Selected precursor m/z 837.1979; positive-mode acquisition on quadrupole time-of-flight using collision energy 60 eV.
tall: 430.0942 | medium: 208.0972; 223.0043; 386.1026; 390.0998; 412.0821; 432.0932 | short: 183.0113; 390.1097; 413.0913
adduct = [2M+Na]+
neutral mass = 407.1039
formula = C19H21NO7S
precursor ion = C38H42N2NaO14S2+
groups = carboxylic acid, amide, sulfone, benzene ring
name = 4,5-diethoxy-2-(2-methanesulfonylbenzamido)benzoic acid
smiles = CCOc1cc(NC(=O)c2ccccc2S(C)(=O)=O)c(C(=O)O)cc1OCC
